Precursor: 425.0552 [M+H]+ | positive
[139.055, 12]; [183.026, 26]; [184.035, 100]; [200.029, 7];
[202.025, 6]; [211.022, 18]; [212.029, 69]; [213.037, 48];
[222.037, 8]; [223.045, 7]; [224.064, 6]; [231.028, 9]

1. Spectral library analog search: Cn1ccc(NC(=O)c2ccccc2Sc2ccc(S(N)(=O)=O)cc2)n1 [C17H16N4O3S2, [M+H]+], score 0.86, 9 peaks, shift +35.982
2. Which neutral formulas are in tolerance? C13H17ClF4N2O5S (-0.8 ppm), C17H14F2N4O3S2 (+0.9 ppm), C10H19Cl2FN6O5S (-4.6 ppm); 326 CHNOPSFCl formulas within 10 ppm
3. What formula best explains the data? C17H14F2N4O3S2
4. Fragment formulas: 213.037 C13H9OS+; 183.026 C12H7S+
5. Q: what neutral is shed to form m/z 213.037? C4H6F2N4O2S
6. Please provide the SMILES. NS(=O)(=O)c1ccc(Sc2ccccc2C(=O)Nc2cnn(C(F)F)c2)cc1
7. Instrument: Bruker timsTOF Pro 2
8. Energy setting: 60 eV
9. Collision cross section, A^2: 190.9
